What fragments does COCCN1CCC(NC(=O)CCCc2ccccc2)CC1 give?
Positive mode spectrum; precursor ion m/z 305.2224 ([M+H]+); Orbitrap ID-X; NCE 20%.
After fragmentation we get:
142.122; 106 C8H16NO+
305.222; 999 C18H29N2O2+
